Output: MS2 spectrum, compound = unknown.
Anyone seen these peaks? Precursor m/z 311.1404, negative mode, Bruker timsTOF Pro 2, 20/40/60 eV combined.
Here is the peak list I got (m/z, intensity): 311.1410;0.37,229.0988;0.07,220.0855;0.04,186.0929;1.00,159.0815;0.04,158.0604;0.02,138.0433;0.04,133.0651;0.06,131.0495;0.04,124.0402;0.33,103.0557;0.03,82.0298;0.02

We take [M-H]-, so the intact neutral weighs 311.1404 + 1.0073 = 312.1477 Da.
Taking C18H20N2O3 from the 37 candidates at 10 ppm (+0.9 ppm error, RDBE 10).
Peak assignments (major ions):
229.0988 C13H13N2O2-, loss of C5H6O
220.0855 C11H12N2O3-, loss of C7H7
186.0929 C12H12NO-, loss of C6H7NO2
159.0815 C11H11O-, loss of C7H8N2O2
138.0433 C6H6N2O2-, loss of C12H13O
133.0651 C9H9O-, loss of C9H10N2O2
131.0495 C9H7O-, loss of C9H12N2O2
124.0402 C6H6NO2-, loss of C12H13NO
103.0557 C8H7-, loss of C10H12N2O3
Each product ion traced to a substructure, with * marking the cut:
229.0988 *C(=O)NC(Cc1ccccc1)C(=O)NC1CC1
220.0855 *C(NC(=O)c1occc1C)C(=O)NC1CC1
186.0929 *C(Cc1ccccc1)C(=O)NC1CC1
138.0433 *C(=O)NC(*)C(=O)NC1CC1
We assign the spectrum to N-cyclopropyl-2-[(3-methylfuran-2-yl)formamido]-3-phenylpropanamide, formula C18H20N2O3, SMILES Cc1ccoc1C(=O)NC(Cc1ccccc1)C(=O)NC1CC1.
